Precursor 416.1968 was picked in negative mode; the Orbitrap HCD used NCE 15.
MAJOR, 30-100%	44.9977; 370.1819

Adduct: [M+HCOO]-. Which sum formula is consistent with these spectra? C16H29N5O3S. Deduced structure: CCN(C1CCN(C(=O)C(c2cncn2C)N(C)C)CC1)S(C)(=O)=O.
